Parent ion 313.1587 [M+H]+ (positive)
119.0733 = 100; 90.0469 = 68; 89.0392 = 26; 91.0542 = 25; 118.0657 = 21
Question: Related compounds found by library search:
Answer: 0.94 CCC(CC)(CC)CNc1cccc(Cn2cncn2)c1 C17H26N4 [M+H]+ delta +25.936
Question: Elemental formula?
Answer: C15H24N2O3S
Question: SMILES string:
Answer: CCCNC(=O)CNc1cccc(CS(=O)(=O)C(C)C)c1
Question: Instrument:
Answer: Bruker timsTOF Pro 2
Question: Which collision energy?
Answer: 60 eV
Question: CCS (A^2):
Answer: 174.6
